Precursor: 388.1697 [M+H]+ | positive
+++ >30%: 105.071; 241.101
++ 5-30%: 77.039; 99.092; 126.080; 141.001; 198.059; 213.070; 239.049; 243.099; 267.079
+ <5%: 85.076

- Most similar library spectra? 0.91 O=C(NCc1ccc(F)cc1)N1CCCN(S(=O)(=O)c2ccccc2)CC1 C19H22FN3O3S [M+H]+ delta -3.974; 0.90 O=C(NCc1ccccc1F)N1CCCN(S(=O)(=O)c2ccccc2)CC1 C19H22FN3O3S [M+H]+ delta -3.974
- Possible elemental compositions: C14H31Cl2N5OS (-0.6 ppm), C20H25N3O3S (+2.0 ppm), C15H26ClN7OS (+4.2 ppm), C14H28Cl2FN5O2 (+5.2 ppm), C17H29N3O3S2 (-6.7 ppm); 94 CHNOPSFCl formulas within 10 ppm
- Give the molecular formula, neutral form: C20H25N3O3S
- Exercise: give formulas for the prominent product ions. 267.079 C12H15N2O3S+, 141.001 C6H5O2S+, 105.071 C8H9+, 99.092 C5H11N2+, 77.039 C6H5+
- SMILES: CC(NC(=O)N1CCCN(S(=O)(=O)c2ccccc2)CC1)c1ccccc1
- Instrument: Bruker timsTOF Pro 2
- Collision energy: 40 eV
- Collision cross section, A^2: 186.2
